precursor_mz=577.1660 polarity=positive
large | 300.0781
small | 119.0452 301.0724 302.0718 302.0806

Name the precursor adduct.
[2M+Na]+
Exact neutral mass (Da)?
277.0885
Provide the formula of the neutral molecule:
C13H15N3O2S
Instrument:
Bruker timsTOF Pro 2
Energy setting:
stepped 20/40/60 eV
CCS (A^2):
237.5
